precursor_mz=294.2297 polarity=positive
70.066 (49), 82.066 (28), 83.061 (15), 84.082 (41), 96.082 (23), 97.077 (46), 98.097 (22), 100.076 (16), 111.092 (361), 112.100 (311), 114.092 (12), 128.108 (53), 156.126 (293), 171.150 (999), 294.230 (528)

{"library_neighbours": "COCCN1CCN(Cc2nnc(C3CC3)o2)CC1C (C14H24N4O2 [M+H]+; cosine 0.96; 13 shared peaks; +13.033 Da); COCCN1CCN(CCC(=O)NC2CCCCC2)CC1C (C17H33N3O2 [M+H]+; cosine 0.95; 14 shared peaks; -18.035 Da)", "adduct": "[M+H]+", "formula": "C15H27N5O", "groups": "methoxy; tertiary amine; piperazine", "smiles": "COCCN1CCN(Cc2nnc3n2CCCC3)CC1C", "instrument": "Bruker timsTOF Pro 2", "collision_energy": "stepped 20/40/60 eV", "ccs": "169.1"}
